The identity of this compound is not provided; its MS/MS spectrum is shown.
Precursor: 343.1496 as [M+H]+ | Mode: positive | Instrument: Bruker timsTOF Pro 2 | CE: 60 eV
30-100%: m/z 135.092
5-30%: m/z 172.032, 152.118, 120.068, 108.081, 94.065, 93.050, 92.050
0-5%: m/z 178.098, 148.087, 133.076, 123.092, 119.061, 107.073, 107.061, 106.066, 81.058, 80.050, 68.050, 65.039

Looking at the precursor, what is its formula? C14H18F3N6O+. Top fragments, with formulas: 152.118 C8H14N3+, 135.092 C8H11N2+, 92.050 C6H6N+. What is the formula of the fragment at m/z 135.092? C8H11N2+. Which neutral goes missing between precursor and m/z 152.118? C6H4F3N3O. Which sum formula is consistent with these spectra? C14H17F3N6O. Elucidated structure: CN(C)c1ccnc(CNC(=O)Nc2cn(C)nc2C(F)(F)F)c1.
